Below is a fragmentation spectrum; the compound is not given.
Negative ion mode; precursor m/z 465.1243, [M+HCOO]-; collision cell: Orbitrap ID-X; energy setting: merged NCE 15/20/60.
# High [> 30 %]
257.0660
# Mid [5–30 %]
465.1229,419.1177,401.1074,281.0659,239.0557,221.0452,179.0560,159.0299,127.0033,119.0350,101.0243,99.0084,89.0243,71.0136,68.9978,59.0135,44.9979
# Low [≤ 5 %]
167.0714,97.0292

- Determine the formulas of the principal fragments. 401.1074 C17H21O11-; 257.0660 C11H13O7-; 239.0557 C11H11O6-; 179.0560 C6H11O6-; 44.9979 CHO2-
- Ion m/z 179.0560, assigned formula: C6H11O6-
- Which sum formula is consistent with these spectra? C17H24O12
- Unsaturation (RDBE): 6
- Class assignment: Organic oxygen compounds > Organooxygen compounds > Carbohydrates and carbohydrate conjugates
- Structure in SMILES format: COC(=O)C1=COC(OC2OC(CO)C(O)C(O)C2O)C2C3(C)OC3C(O)C12O
- Compound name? Sesamoside
